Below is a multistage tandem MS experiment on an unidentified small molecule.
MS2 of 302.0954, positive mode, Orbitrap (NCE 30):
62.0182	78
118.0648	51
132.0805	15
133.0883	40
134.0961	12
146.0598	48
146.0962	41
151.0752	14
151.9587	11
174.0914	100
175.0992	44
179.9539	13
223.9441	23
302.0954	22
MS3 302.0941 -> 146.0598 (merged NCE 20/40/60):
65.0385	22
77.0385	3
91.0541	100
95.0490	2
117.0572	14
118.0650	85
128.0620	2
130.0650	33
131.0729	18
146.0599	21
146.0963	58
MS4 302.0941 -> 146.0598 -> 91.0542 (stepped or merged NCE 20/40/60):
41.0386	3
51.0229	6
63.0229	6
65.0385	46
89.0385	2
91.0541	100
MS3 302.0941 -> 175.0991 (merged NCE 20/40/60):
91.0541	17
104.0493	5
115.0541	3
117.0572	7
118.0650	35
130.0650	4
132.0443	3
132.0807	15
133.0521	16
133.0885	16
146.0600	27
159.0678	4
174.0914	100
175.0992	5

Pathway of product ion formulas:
C17H17ClNO2+ -(C8H9ClO)-> C9H8NO+ -(C2HNO)-> C7H7+
C17H17ClNO2+ -(C6H4ClO)-> C11H13NO+
Question: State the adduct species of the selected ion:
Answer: [M+H]+
Question: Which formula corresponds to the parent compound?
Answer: C17H16ClNO2
Question: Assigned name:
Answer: 1-[(2-chlorophenoxy)acetyl]-1,2,3,4-tetrahydroquinoline
Question: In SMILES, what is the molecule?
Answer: O=C(COc1ccccc1Cl)N1CCCc2ccccc21
